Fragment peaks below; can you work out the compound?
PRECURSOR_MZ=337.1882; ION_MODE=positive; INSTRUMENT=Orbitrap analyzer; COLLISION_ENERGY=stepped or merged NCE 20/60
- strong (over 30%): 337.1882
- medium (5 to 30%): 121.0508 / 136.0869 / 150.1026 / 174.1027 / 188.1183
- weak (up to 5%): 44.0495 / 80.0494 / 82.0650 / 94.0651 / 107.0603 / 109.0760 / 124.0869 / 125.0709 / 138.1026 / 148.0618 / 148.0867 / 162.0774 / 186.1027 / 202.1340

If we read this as [M+H]+, the neutral should be 337.1882 - 1.0073 = 336.1809 Da.
Exam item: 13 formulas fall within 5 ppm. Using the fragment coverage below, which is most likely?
C17H20N8 -0.5 ppm, 98%
C16H24N4O4 +3.5 ppm, 90%
C14H21FN8O -3.9 ppm, 100%
C14H26F2N4OS +4.1 ppm, 56%
C16H24F4N2O -4.6 ppm, 20%
Parsimony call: C17H20N8 (-0.5 ppm, RDBE 12) beats C14H21FN8O, which covers the fragments equally but needs more heteroatom kinds.
Breaking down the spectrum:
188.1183 C11H14N3+, loss of C6H7N5
174.1027 C10H12N3+, loss of C7H9N5
150.1026 C8H12N3+, loss of C9H9N5
136.0869 C7H10N3+, loss of C10H11N5
121.0508 C5H5N4+, loss of C12H16N4
Product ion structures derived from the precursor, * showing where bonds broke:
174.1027 *C1CN(c2nc(C)cc(C)n2)CC1*
150.1026 *CN(C*)c1nc(C)cc(C)n1
121.0508 *c1ccc2nncn2n1
All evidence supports C17H20N8 with the connectivity Cc1cc(C)nc(N2CC3CN(c4ccc5nncn5n4)CC3C2)n1.
